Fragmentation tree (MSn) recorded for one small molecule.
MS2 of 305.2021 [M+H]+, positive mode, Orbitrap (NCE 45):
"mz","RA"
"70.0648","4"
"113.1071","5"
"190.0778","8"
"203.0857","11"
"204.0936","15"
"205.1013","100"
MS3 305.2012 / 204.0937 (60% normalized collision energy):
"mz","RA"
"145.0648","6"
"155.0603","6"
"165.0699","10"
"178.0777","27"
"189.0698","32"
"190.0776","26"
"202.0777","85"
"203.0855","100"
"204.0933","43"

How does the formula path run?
C21H25N2+, minus C5H13N2 gives C16H12+
{"formula": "C21H24N2", "smiles": "c1ccc2c(c1)C(CN1CCN(C)CC1)c1ccccc1C=C2"}
